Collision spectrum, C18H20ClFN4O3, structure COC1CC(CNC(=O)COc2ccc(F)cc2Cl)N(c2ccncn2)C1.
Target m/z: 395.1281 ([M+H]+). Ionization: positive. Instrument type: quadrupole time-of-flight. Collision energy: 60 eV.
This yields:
Mz 108.056; h 566,
Mz 120.057; h 725,
Mz 133.067; h 984,
Mz 138.067; h 514,
Mz 146.072; h 521; annotation C8H8N3+,
Mz 147.080; h 375,
Mz 160.088; h 999,
Mz 178.098; h 361
CCS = 187.4
